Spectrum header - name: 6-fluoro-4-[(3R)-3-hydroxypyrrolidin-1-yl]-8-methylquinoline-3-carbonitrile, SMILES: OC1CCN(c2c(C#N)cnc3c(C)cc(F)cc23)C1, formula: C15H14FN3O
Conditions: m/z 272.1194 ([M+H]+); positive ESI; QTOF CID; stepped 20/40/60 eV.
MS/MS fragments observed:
272.120 999
214.078 502
187.066 156
199.055 148
244.088 119
216.093 91
202.078 86
161.062 80
186.059 80
213.071 69
189.083 57
172.043 54
160.052 45
194.071 34
185.052 32
201.073 31
173.050 27
212.065 27
174.059 25
162.070 23
CCS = 162.0
